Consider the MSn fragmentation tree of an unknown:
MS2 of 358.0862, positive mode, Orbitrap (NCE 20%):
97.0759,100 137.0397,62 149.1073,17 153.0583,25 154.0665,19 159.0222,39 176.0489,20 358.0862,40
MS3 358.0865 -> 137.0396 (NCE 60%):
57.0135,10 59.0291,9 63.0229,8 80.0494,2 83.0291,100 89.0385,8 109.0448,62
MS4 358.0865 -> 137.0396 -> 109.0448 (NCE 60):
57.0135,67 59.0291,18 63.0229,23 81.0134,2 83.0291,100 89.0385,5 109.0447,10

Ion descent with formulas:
C14H17FN3O5S+ -(C6H11N3O4S)-> C8H6FO+ -(CO)-> C7H6F+
Question: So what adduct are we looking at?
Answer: [M+H]+
Question: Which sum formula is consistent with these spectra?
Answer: C14H16FN3O5S
Question: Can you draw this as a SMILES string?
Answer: Cc1cnn(C)c1S(=O)(=O)NCC(Oc1ccc(F)cc1)C(=O)O
